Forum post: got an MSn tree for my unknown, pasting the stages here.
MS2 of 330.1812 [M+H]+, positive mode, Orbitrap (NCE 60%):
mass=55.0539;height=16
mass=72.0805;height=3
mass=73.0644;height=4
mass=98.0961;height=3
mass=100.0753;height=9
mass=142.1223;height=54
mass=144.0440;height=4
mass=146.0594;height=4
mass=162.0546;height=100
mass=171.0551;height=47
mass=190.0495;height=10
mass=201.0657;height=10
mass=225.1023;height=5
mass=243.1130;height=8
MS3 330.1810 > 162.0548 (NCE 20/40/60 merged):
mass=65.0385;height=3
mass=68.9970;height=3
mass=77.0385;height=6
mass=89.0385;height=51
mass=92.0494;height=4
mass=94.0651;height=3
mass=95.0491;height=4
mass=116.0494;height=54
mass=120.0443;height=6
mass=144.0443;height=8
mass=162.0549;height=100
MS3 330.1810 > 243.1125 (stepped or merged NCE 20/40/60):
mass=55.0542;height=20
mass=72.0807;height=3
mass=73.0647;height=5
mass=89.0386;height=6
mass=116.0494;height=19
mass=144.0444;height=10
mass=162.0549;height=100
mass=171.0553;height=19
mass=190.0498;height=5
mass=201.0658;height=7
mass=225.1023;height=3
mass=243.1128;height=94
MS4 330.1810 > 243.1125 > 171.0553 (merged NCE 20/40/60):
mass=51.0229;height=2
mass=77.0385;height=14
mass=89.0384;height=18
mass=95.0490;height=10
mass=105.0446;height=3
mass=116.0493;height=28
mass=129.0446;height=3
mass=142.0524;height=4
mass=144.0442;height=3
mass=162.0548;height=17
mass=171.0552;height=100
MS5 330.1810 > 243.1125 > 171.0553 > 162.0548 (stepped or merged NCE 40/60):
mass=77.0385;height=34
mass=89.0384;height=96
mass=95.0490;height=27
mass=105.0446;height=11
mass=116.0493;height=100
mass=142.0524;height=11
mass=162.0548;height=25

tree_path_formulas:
C18H24N3O3+ -(C4H9NO)-> C14H15N2O2+ -(C4H8O)-> C10H7N2O+
Formula	C18H23N3O3
Smiles	C1CN(CCCCNC(=O)c2cc(=O)c3ccccc3[nH]2)CCO1
